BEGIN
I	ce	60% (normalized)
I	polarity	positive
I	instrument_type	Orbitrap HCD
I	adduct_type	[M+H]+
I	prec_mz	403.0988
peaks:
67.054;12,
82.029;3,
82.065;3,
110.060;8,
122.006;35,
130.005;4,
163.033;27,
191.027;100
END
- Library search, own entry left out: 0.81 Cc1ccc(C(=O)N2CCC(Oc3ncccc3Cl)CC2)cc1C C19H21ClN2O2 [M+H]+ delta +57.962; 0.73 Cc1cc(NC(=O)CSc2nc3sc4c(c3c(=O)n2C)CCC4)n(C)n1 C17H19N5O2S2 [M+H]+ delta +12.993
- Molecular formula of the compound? C19H19ClN4O2S
- Which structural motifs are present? amide, pyridine, piperidine, thiophene, pyrazole, aryl chloride
- Inferred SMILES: Cn1nc(-c2cccs2)cc1C(=O)N1CCCC(Oc2ccncc2Cl)C1
